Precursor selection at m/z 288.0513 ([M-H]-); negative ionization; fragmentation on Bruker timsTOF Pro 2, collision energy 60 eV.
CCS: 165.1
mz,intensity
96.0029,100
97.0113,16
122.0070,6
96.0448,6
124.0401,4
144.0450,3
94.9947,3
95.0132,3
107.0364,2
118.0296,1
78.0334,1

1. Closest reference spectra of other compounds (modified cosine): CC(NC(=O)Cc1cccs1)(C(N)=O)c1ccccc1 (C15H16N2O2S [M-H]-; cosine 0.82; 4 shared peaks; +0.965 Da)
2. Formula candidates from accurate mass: C14H11NO6 (-0.2 ppm), C12H13F2NO3S (+0.5 ppm), C8H16ClNO8 (+7.4 ppm), C10H10F3N5S (-8.0 ppm); 44 CHNOPSFCl formulas within 10 ppm
3. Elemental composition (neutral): C12H13F2NO3S
4. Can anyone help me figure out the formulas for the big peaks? 124.0401 C6H6NO2-; 122.0070 C6H4NS-; 97.0113 C5H5S-; 96.0448 C5H6NO-
5. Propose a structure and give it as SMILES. O=C(O)C1CN(C(=O)Cc2cccs2)CC1C(F)F
